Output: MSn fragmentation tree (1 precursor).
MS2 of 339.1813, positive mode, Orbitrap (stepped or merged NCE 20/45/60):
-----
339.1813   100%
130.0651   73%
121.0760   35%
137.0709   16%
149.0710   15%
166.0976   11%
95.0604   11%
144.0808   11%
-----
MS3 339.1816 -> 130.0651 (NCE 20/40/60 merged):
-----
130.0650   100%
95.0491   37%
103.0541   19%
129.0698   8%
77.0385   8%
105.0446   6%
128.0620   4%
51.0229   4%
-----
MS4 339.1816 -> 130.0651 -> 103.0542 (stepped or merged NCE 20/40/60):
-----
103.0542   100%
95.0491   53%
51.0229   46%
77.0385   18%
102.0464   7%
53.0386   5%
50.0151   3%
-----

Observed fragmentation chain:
C19H23N4O2+ -(C10H15N3O2)-> C9H8N+ -(CHN)-> C8H7+
Q: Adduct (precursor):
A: [M+H]+
Q: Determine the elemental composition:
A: C19H22N4O2
Q: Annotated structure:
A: C1Cc2nccn2CC1C(=O)NC(CO)Cc1c[nH]c2ccccc12
